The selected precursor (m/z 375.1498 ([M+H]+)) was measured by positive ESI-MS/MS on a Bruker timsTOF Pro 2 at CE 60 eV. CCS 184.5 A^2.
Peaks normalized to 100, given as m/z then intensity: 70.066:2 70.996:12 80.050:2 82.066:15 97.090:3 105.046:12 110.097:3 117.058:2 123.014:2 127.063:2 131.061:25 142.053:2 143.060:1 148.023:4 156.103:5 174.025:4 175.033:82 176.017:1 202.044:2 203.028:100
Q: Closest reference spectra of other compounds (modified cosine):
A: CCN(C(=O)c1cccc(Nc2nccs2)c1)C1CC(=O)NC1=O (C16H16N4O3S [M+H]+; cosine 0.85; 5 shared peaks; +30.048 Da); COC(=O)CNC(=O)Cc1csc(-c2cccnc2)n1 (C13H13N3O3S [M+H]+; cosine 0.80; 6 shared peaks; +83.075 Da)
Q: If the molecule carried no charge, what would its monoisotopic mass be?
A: 374.1413
Q: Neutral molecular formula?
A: C18H22N4O3S
Q: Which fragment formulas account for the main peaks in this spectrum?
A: 203.028 C10H7N2OS+; 175.033 C9H7N2S+; 174.025 C9H6N2S+; 156.103 C8H14NO2+; 82.066 C5H8N+
Q: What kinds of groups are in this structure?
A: carboxylic acid; amide; tertiary amine; pyridine; thiazole
Q: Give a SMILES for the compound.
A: CCN(CC(=O)O)C1CC(NC(=O)Cc2csc(-c3cccnc3)n2)C1
Q: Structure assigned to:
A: 2-[ethyl(3-{2-[2-(pyridin-3-yl)-1,3-thiazol-4-yl]acetamido}cyclobutyl)amino]acetic acid
